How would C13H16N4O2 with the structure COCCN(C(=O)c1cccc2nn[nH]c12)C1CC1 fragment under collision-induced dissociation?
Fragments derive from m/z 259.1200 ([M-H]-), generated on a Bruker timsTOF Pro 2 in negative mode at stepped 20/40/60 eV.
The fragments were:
      m/z       int     label
  88.0186        48
  89.0261        70
 117.0328       203
 118.0405       246   C6H4N3-
 201.0775        44 C10H9N4O-
 227.0932       339 C12H11N4O-
 259.1198       999 C13H15N4O2-
CCS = 169.0
